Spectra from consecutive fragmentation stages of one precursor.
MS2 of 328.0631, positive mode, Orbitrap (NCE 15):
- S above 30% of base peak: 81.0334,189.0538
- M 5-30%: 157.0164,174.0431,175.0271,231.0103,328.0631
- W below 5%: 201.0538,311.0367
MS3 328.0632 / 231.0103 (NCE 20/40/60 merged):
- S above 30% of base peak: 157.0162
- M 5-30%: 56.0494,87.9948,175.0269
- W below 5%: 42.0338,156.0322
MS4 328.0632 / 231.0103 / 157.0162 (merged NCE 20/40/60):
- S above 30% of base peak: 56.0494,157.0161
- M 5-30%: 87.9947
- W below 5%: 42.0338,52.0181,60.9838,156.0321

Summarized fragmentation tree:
C12H15ClN5O2S+, minus C5H7NO gives C7H8ClN4OS+, minus CH2N2S gives C6H6ClN2O+
Question: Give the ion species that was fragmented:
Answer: [M+H]+
Question: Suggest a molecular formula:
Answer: C12H14ClN5O2S
Question: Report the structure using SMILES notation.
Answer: Cc1c(Cl)c(C(=O)NNC(=S)NCc2ccco2)nn1C
